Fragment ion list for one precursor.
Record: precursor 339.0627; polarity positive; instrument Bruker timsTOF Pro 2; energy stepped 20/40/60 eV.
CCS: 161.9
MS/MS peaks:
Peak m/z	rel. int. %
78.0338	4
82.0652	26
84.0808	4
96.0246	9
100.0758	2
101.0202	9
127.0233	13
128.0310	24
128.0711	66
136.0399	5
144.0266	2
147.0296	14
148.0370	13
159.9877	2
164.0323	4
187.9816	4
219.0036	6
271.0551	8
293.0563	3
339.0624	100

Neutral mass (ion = [M+H]+): 339.0627 - 1.0073 = 338.0554 Da.
Of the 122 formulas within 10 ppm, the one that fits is C12H13F3N2O4S (+1.8 ppm, RDBE 6).
Fragment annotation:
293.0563 C11H12F3N2O2S+, loss of formic acid (or H2O + CO) (CH2O2)
271.0551 C11H12FN2O3S+, loss of CH2F2O
219.0036 C7H5F2N2O2S+, loss of C5H9FO2
148.0370 C6H5F3N+, loss of C6H9NO4S
128.0711 C6H10NO2+, loss of C6H4F3NO2S
128.0310 C6H4F2N+, loss of C6H10FNO4S
84.0808 C5H10N+, loss of C7H4F3NO4S; tetrahydropyridinium (piperidine type)
82.0652 C5H8N+, loss of C7H6F3NO4S
78.0338 C5H4N+, loss of C7H10F3NO4S
Substructures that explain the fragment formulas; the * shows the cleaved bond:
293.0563 *C1CCCCN1S(=O)(=O)c1cccnc1C(F)(F)F
148.0370 *c1cccnc1C(F)(F)F
128.0711 *N1CCCCC1C(=O)O
84.0808 *C1CCCCN1*
What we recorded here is 1-{[2-(trifluoromethyl)pyridin-3-yl]sulfonyl}piperidine-2-carboxylic acid, with formula C12H13F3N2O4S and SMILES O=C(O)C1CCCCN1S(=O)(=O)c1cccnc1C(F)(F)F.
This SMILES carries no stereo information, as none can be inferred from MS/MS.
